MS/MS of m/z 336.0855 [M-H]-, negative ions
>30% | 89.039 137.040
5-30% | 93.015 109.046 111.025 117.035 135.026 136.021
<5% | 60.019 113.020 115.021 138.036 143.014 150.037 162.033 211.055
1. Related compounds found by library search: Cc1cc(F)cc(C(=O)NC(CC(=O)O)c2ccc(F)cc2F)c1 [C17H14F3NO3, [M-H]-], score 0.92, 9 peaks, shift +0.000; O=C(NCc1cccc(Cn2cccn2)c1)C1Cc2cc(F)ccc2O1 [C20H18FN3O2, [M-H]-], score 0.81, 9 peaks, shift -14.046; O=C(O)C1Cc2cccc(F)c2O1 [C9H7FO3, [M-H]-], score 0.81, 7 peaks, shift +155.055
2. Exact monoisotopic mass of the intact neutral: 337.0926
3. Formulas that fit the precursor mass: C17H14F3NO3 (+0.6 ppm), C7H12F5N7O3 (+1.8 ppm), C11H19N3O7S (-4.7 ppm), C19H15NO5 (-6.7 ppm); 82 CHNOPSFCl formulas within 10 ppm
4. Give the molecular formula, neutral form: C17H14F3NO3
5. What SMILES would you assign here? Cc1c(F)cccc1C(=O)NC(CC(=O)O)c1ccc(F)cc1F
6. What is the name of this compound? 3-(2,4-difluorophenyl)-3-[(3-fluoro-2-methylphenyl)formamido]propanoic acid
7. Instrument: Bruker timsTOF Pro 2
8. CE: 60 eV
9. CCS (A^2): 177.4
